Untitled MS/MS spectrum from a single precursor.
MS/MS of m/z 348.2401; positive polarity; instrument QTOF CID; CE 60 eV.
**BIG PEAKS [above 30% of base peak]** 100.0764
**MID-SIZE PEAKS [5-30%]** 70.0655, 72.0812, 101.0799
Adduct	[M+H]+
Formula	C18H29N5O2
Smiles	Cc1cc(C(C)C)nc(N2CCN(C(=O)CN3CCOCC3)CC2)n1
